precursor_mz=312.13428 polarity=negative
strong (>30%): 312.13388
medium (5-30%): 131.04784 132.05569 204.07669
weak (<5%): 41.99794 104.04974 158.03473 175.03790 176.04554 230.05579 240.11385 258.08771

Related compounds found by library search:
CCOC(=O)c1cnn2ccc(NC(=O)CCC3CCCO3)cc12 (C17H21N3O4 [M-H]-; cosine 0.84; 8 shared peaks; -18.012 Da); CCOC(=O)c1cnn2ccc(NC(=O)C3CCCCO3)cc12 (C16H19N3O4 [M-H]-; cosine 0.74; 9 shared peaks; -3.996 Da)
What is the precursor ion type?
[M-H]-
Formula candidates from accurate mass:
C12H20ClN7O (-0.7 ppm), C12H28ClN3S2 (+0.8 ppm), C15H21F2N3S (-2.8 ppm), C17H19N3O3 (-3.5 ppm), C9H21ClFN7O2 (-4.4 ppm); 17 CHNOPSFCl formulas within 5 ppm
Formula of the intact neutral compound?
C17H19N3O3
Which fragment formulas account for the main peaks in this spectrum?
204.07669 C10H10N3O2-, 132.05569 C7H6N3-, 131.04784 C7H5N3-, 41.99794 CNO-
Please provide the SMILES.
CCOC(=O)c1cnn2ccc(NC(=O)C3CC=CCC3)cc12
MS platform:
Orbitrap ID-X
CE:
NCE 20/45/60 merged
